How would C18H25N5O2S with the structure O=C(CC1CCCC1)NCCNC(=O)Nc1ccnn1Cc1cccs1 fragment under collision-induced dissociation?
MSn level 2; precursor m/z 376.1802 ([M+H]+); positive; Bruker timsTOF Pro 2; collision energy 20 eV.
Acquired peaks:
- +++ (30-100%): 97.0112, 154.1236, 171.1502, 180.0599
- ++ (5-30%): 96.0563, 206.0395, 267.1536
- + (0-5%): 87.0557, 197.1291, 266.1079, 376.1805
